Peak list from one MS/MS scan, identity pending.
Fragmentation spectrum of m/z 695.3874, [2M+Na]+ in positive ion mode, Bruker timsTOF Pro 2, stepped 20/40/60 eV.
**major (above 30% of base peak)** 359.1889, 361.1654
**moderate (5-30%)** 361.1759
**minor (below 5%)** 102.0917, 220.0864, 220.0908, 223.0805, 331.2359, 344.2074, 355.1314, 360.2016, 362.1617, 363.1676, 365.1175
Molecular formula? C17H28N4OS. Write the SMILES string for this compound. CC1CCCC(NC(=O)NCCc2csc(N3CCCC3)n2)C1. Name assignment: 1-(3-methylcyclohexyl)-3-{2-[2-(pyrrolidin-1-yl)-1,3-thiazol-4-yl]ethyl}urea.
